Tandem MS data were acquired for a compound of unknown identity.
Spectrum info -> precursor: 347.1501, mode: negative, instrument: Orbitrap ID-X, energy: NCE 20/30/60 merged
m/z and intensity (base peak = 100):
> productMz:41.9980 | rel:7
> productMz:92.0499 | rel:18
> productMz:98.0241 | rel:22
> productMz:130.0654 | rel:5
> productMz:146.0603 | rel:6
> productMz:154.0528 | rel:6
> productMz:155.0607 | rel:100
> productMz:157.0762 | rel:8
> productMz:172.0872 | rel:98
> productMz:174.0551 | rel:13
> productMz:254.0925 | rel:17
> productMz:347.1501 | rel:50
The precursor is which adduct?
[M-H]-
Which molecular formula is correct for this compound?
C20H20N4O2
What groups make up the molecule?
amide; benzene ring; indole
Compound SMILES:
Cc1[nH]c2ccccc2c1C=NNC(=O)CCC(=O)Nc1ccccc1
